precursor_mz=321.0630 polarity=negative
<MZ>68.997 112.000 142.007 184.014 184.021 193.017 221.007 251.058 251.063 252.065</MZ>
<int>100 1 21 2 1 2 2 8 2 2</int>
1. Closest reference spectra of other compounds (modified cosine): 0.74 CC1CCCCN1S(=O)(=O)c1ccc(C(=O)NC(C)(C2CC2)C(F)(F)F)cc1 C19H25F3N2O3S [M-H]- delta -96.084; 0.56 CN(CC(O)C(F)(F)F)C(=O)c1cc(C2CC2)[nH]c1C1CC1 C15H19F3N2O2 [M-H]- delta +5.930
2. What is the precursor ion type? [M-H]-
3. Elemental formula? C13H14ClF3N2O2
4. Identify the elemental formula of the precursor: C13H13ClF3N2O2-
5. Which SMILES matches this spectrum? COc1ncc(C(=O)NC(C)(C2CC2)C(F)(F)F)cc1Cl
6. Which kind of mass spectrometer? Bruker timsTOF Pro 2
7. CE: 40 eV
8. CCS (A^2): 168.8
